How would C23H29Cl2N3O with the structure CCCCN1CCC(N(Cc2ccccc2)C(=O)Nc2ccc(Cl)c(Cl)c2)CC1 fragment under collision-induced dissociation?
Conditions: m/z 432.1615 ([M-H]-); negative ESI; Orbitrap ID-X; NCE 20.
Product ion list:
432.1599 <100> <C23H28Cl2N3O->
159.9719 <3> <C6H4Cl2N->
144.9610 <3> <C6H3Cl2->
41.9980 <8> <CNO->
